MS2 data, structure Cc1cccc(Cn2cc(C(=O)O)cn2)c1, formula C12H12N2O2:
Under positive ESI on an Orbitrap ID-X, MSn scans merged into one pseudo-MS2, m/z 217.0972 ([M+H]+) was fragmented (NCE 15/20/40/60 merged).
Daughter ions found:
Mz 51.0229 Int 19 / Mz 53.0386 Int 4
Mz 65.0385 Int 4 / Mz 77.0385 Int 23
Mz 79.0541 Int 22 / Mz 95.0490 Int 18
Mz 103.0541 Int 12 / Mz 105.0698 Int 100
Mz 217.0977 Int 3
